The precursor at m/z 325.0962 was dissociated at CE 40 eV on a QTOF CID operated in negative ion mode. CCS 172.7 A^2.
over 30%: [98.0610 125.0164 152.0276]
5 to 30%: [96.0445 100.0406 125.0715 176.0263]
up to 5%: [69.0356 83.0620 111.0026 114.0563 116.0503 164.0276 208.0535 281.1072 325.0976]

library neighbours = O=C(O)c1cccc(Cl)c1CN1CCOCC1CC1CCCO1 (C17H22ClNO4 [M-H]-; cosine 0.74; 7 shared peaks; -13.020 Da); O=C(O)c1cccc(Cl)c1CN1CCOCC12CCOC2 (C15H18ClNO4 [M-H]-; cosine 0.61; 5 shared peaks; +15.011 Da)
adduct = [M-H]-
formula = C15H19ClN2O4
smiles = CC(=O)NCC1CN(Cc2cc(C(=O)O)ccc2Cl)CCO1
